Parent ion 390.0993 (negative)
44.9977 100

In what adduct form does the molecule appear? [M+HCOO]-. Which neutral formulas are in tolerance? C10H17F6NO5 (0.0 ppm), C11H24NO7PS (0.0 ppm), C15H21Cl2N3O2 (0.0 ppm), C8H21Cl2N9S (-1.9 ppm), C13H17ClFN5O3 (+2.0 ppm); 38 CHNOPSFCl formulas within 5 ppm. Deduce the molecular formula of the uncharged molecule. C15H21Cl2N3O2. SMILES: CN1CCOC(CNC(=O)NCCc2cc(Cl)cc(Cl)c2)C1. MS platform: Orbitrap ID-X. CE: NCE 20%.
